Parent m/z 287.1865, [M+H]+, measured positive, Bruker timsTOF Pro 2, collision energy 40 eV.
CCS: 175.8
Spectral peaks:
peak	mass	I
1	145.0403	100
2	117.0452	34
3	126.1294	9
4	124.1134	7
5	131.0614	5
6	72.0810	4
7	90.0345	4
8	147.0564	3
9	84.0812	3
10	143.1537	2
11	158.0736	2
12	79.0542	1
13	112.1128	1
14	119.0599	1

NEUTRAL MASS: 286.1794
PRECURSOR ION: C16H23N4O+
FRAGMENTS: 145.0403 C8H5N2O+, 126.1294 C8H16N+, 117.0452 C7H5N2+
DIAGNOSTIC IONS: 84.0812 = tetrahydropyridinium (piperidine type)
FORMULA: C16H22N4O
RDBE: 8
GROUPS: amide, tertiary amine, benzene ring, piperidine, pyrazole
SMILES: CCN1CCCC(CNC(=O)c2cccc3[nH]ncc23)C1
NAME: N-[(1-ethylpiperidin-3-yl)methyl]-1H-indazole-4-carboxamide
